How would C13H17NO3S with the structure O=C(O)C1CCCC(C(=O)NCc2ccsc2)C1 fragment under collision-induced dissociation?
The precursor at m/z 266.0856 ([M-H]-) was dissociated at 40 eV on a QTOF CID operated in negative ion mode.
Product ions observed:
82.997|61
97.001|3
109.065|7
111.016|53
112.023|57
126.093|100
152.072|40
154.035|5
220.080|5
222.096|49
248.077|5
Collision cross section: 161.6
